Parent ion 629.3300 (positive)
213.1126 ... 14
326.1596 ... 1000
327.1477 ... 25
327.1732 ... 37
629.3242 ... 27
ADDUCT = [2M+Na]+
FORMULA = C15H21N5O2
INSTRUMENT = Bruker timsTOF Pro 2
COLLISION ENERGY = 20 eV
CCS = 257.8
